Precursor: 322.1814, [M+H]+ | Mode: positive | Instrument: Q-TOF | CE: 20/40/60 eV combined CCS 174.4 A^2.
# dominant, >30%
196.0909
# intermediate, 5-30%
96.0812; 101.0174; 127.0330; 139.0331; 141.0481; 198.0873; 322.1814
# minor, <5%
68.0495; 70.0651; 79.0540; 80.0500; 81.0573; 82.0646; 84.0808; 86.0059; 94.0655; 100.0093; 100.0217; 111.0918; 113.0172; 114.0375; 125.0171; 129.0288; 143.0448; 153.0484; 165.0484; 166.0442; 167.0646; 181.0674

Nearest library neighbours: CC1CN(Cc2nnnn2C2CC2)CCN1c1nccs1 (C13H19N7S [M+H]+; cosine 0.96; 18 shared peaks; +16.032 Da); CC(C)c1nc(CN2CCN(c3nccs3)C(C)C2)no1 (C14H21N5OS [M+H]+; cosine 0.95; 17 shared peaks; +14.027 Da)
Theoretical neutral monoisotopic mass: 321.1736
Formula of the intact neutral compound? C14H23N7S
Peak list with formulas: 196.0909 C9H14N3S+; 167.0646 C8H11N2S+; 141.0481 C6H9N2S+; 139.0331 C6H7N2S+; 127.0330 C5H7N2S+; 101.0174 C3H5N2S+; 96.0812 C6H10N+; 94.0655 C6H8N+
Deduced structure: CCCCn1nnnc1CN1CCN(c2nccs2)C(C)C1
